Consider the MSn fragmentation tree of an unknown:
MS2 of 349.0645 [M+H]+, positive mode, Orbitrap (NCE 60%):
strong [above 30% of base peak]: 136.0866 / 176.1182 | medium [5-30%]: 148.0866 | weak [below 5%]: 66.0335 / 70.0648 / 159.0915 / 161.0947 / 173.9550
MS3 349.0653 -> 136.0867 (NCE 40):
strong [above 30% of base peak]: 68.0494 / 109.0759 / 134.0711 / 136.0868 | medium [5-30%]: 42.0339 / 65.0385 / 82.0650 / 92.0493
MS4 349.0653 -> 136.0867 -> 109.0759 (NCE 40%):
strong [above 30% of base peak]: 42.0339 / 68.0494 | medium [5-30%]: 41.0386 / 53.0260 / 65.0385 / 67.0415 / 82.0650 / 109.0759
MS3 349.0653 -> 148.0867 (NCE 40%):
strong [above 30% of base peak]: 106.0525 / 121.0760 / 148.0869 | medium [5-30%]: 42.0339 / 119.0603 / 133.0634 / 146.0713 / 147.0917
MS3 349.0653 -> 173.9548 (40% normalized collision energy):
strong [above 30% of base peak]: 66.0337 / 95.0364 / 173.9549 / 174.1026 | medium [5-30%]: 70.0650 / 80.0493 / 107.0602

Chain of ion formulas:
C15H18BrN4O+ -(C8H8BrNO)-> C7H10N3+ -(CHN)-> C6H9N2+
C15H18BrN4O+ -(C7H8BrNO)-> C8H10N3+
C15H18BrN4O+ -(C10H13N3)-> C5H5BrNO+
Best-fit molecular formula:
C15H17BrN4O
Report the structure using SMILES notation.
Cc1ncnc(N2CCC(Oc3ccncc3Br)C2)c1C
